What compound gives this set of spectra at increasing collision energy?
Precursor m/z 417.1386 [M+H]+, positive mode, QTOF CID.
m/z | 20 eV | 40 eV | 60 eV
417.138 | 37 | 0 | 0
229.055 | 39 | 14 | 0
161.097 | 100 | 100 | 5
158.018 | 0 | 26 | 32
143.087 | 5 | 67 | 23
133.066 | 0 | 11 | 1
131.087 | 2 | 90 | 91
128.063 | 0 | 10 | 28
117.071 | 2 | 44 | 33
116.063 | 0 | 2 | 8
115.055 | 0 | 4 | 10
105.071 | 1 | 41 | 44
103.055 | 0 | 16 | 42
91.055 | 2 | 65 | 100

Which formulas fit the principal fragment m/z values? 229.055 C10H11ClFN2O+, 158.018 C7H6ClFN+. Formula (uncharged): C22H22ClFN2O3. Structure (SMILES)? O=C1C(NC(=O)C2(c3ccccc3)CCOCC2)CCN1c1ccc(F)c(Cl)c1.
